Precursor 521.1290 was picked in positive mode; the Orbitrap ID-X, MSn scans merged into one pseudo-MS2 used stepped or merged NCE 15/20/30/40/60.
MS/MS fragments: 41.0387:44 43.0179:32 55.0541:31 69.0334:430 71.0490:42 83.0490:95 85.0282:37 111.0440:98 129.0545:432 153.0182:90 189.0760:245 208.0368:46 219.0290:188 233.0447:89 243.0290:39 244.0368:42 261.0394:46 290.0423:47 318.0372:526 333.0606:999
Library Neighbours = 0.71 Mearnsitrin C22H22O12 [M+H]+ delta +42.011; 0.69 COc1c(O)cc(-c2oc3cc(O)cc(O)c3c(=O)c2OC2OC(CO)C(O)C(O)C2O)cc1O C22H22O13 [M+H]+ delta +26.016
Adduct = [M+H]+
Formula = C24H24O13
Fragments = 333.0606 C16H13O8+; 318.0372 C15H10O8+; 219.0290 C11H7O5+; 189.0760 C8H13O5+; 129.0545 C6H9O3+; 111.0440 C6H7O2+; 83.0490 C5H7O+; 69.0334 C4H5O+
Diagnostic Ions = 153.0182 = flavonoid A-ring RDA ion (1,3A+)
Class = Phenylpropanoids and polyketides > Flavonoids > Flavonoid glycosides
Np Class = Shikimates and Phenylpropanoids; Flavonoids; Flavonols
Smiles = COc1c(O)cc(-c2oc3cc(O)cc(O)c3c(=O)c2OC2OC(C)C(OC(C)=O)C(O)C2O)cc1O
